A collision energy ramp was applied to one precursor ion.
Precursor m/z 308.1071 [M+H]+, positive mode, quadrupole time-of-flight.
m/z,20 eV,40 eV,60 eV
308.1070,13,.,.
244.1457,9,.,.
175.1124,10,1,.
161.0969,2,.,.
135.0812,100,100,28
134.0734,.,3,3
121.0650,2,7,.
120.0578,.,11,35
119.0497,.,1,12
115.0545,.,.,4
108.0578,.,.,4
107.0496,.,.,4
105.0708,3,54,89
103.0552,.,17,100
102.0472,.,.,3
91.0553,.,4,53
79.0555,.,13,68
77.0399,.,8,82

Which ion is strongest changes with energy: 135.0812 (C9H11O+) at the low end, 103.0552 (C8H7+) at the high end.
MS2 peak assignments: 135.0812 C9H11O+; 119.0497 C8H7O+; 105.0708 C8H9+; 103.0552 C8H7+; 91.0553 C7H7+; 79.0555 C6H7+; 77.0399 C6H5+
Suggest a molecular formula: C14H17N3O3S
Annotation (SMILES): COc1ccc(CCS(=O)(=O)c2nncn2C2CC2)cc1
